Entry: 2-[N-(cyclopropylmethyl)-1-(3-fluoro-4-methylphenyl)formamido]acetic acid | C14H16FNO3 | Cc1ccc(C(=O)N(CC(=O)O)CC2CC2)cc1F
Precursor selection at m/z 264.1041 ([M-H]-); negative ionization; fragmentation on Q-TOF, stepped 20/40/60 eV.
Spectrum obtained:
Intense [30-100%]: m/z 264.1042 [C14H15FNO3-]	109.0465 [C7H6F-]	89.0397 [C7H5-]
Moderate [5-30%]: m/z 220.1146 [C13H15FNO-]	218.0986 [C13H13FNO-]	165.0601 [C9H8FNO-]	163.0926	151.0567 [C9H8FO-]
CCS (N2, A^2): 165.6
